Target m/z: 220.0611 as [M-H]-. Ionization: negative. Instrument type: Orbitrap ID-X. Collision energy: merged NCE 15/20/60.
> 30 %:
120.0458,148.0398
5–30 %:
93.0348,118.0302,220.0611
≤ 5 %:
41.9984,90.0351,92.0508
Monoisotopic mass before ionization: 221.0688
Precursor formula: C11H10NO4-
What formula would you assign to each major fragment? 120.0458 C7H6NO-, 118.0302 C7H4NO-, 93.0348 C6H5O-, 41.9984 CNO-
Propose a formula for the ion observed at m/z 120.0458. C7H6NO-
Which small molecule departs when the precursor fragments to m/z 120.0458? C4H4O3
Which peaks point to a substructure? 41.9984 = cyanate
Q: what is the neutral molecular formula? C11H11NO4
Rings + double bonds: 7
Please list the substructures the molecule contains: carboxylic acid; lactam; benzene ring
Translate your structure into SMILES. O=C(O)CCN1C(=O)COc2ccccc21
